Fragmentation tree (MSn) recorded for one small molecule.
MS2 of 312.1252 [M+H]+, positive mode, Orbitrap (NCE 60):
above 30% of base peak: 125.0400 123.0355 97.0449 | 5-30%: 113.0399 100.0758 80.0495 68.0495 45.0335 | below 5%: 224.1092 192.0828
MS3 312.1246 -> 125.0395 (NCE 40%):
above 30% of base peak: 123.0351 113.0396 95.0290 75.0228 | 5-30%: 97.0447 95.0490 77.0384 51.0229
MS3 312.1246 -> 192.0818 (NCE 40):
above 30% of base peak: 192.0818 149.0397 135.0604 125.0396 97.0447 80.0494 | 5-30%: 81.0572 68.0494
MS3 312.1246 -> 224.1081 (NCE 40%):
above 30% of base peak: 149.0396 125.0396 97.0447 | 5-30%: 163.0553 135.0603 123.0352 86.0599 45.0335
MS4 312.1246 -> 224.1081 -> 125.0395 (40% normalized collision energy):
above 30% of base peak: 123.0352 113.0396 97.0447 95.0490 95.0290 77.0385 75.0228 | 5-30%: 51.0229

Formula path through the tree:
C15H19FNO5+ -(C8H13NO4)-> C7H6FO+
C15H19FNO5+ -(C4H8O4)-> C11H11FNO+
C15H19FNO5+ -(C3H4O3)-> C12H15FNO2+ -(C5H9NO)-> C7H6FO+
1. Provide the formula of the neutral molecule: C15H18FNO5
2. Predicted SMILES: COC(=O)C1CC(OC)CN1C(=O)COc1ccc(F)cc1
3. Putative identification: methyl 1-(2-(4-fluorophenoxy)acetyl)-4-methoxypyrrolidine-2-carboxylate
